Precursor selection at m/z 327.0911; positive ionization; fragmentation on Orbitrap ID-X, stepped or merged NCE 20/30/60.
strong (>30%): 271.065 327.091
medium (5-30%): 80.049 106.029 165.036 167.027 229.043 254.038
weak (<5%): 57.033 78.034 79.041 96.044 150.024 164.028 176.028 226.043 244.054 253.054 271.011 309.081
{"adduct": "[M+H]+", "fragments": "271.065 C13H11N4OS+, 254.038 C13H8N3OS+, 106.029 C6H4NO+", "formula": "C16H14N4O2S", "rdbe": "12", "smiles": "CCC(=O)Nc1nc2ccc(NC(=O)c3cccnc3)cc2s1"}
